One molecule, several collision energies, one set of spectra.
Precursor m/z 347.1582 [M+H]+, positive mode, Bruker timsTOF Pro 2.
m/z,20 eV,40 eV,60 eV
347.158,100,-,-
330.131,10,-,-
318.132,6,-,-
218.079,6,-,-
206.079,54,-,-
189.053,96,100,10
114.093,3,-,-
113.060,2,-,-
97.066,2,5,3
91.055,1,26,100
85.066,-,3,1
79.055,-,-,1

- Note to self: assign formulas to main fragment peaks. 206.079 C9H11F3NO+, 189.053 C9H8F3O+
- What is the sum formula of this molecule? C16H21F3N2O3
- Putative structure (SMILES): NCC1(C(=O)NCc2ccccc2OCC(F)(F)F)CCOCC1
- Name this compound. 4-(aminomethyl)-N-{[2-(2,2,2-trifluoroethoxy)phenyl]methyl}oxane-4-carboxamide
